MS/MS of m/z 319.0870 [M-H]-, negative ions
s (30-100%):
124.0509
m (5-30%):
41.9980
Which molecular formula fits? C14H16N4O3S
Identify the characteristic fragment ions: 41.9980 = cyanate
Structural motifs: amide, methoxy, aniline nitrogen, benzene ring, pyrazole
Structural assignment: COc1ccc(OC)c(NC(=S)NC(=O)c2ccnn2C)c1
Putative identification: N-(2,5-dimethoxyphenyl)-N'-[(1-methyl-1H-pyrazol-5-yl)carbonyl]thiourea
Instrument: Orbitrap ID-X
Which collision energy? merged NCE 15/20/60
